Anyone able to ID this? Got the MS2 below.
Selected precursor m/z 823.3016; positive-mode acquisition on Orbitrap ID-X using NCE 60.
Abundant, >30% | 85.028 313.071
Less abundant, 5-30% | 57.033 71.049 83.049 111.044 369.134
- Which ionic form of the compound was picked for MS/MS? [M+H]+
- Assign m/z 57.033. C3H5O+
- Product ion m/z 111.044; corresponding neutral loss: C33H44O17
- What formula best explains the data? C39H50O19
- Biosynthetic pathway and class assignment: Shikimates and Phenylpropanoids / Flavonoids / Flavonols
- Molecular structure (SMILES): COc1ccc(-c2oc3c(CC=C(C)C)c(OC4OC(CO)C(O)C(O)C4O)cc(O)c3c(=O)c2OC2OC(C)C(O)C(O)C2OC2OC(C)C(O)C(O)C2O)cc1
- Name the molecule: Epimedin C
- Producing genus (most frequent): Epimedium
